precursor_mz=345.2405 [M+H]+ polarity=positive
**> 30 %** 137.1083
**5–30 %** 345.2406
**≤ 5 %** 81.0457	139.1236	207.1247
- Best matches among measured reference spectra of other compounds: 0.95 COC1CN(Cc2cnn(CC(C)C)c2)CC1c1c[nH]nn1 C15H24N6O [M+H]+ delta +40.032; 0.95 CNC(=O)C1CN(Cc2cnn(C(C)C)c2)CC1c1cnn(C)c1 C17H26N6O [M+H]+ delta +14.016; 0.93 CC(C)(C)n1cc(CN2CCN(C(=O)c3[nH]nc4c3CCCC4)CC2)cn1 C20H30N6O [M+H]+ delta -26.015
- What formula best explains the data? C18H28N6O
- Which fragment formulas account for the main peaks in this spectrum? 137.1083 C8H13N2+, 81.0457 C4H5N2+
- Proposed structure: Cc1c(C2CN(Cc3cnn(CC(C)C)c3)CC2C(N)=O)cnn1C
- MS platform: Bruker timsTOF Pro 2
- CE: 20 eV
- Collision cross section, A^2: 190.7
